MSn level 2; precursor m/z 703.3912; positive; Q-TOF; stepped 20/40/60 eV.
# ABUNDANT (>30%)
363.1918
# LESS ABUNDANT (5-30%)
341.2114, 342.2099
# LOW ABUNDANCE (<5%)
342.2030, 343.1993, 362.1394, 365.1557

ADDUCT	[2M+Na]+
FORMULA	C18H24N6O
